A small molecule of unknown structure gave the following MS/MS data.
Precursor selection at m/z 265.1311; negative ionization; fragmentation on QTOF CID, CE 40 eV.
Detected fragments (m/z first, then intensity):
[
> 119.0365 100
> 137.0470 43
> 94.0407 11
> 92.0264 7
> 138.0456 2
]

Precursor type [M-H]-; M(neutral) = 265.1311 + 1.0073 = 266.1384 Da.
Tolerance 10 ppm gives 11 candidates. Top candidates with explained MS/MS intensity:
C12H18N4O3 +1.8 ppm, 99%
C10H23N2O4P -4.4 ppm, 100%
C11H23ClN2O3 -5.0 ppm, 93%
C10H15FN8 -7.5 ppm, 100%
C10H15FN8 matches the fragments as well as C12H18N4O3; still, the formula is C12H18N4O3 (+1.8 ppm, RDBE 6).
Interpreting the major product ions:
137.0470 C5H5N4O-, loss of C7H12O2
119.0365 C5H3N4-, loss of C7H14O3
94.0407 C4H4N3-, loss of C8H13NO3
92.0264 C4H2N3-, loss of C8H15NO3
Putative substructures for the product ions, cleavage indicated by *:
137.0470 *NC(=O)c1nccnc1N
94.0407 *c1nccnc1N
92.0264 *c1nccnc1N
Assigned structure CCC(CC)(CC(=O)O)NC(=O)c1nccnc1N; molecular formula C12H18N4O3.
